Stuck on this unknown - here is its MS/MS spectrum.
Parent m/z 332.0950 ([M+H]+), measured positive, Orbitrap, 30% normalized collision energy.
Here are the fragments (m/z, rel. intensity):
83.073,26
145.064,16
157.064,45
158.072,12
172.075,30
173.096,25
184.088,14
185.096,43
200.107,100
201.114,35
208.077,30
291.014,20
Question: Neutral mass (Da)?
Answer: 331.0878
Question: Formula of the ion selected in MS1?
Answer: C17H18NO4S+
Question: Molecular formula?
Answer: C17H17NO4S
Question: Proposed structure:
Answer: O=S(=O)(c1ccoc1)N1CCCC2(C=Cc3ccccc3O2)C1
